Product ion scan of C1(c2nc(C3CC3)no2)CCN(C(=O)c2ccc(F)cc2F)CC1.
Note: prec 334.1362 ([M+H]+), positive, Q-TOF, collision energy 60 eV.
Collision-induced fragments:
strong (>30%): 113.0204 141.0164
